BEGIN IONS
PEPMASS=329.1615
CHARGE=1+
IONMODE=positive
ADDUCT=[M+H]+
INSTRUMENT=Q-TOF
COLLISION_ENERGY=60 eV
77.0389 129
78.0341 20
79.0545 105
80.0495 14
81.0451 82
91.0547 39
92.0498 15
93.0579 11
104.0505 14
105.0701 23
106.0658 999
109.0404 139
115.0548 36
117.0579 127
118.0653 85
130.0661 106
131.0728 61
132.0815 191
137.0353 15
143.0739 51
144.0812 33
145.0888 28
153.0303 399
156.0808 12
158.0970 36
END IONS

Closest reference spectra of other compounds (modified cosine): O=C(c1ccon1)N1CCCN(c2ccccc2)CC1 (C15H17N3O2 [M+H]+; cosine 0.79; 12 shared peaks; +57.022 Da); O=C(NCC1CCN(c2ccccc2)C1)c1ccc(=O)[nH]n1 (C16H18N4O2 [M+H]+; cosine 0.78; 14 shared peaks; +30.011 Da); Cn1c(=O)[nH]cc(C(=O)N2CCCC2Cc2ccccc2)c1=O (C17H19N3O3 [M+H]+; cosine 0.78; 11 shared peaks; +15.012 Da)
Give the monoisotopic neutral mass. 328.1535
Candidate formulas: C17H20N4O3 (+2.1 ppm), C12H21ClN8O (+4.7 ppm), C10H17FN10O2 (+6.8 ppm), C14H21F5N2O (-9.7 ppm); 43 CHNOPSFCl formulas within 10 ppm
Based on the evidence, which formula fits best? C17H20N4O3
Elemental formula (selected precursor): C17H21N4O3+
Functional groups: carboxylic acid; amide; aniline nitrogen; benzene ring; pyrazole
Which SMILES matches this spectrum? Cn1nc(C(=O)O)cc1C(=O)NCCC1CCc2ccccc2N1
